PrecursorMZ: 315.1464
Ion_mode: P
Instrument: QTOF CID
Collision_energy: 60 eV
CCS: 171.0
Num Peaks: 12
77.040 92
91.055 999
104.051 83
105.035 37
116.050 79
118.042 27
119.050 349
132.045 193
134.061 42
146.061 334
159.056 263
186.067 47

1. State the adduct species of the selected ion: [M+H]+
2. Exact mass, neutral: 314.1379
3. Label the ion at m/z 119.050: C8H7O+
4. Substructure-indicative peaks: 105.035 = benzoyl, 91.055 = benzyl/tropylium, 77.040 = phenyl
5. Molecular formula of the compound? C16H18N4O3
6. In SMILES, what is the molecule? O=C(c1ccccc1Cn1cncn1)N1CCCC(C(=O)O)C1
